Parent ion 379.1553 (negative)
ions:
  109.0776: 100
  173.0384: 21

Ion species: [M-H]-. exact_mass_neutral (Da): 380.1631. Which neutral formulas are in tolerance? C16H24N6O3S (-1.3 ppm), C18H28Cl2F2N2 (+7.4 ppm), C11H21F5N6O3 (+8.0 ppm); 100 CHNOPSFCl formulas within 10 ppm. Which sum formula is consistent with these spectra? C16H24N6O3S. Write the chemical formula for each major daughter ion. 173.0384 C6H9N2O2S-; 109.0776 C6H9N2-. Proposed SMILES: CCn1nccc1N1CCCC(NS(=O)(=O)c2c[nH]c(C(C)C)n2)C1=O. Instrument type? Bruker timsTOF Pro 2. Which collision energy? 40 eV. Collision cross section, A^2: 193.8.
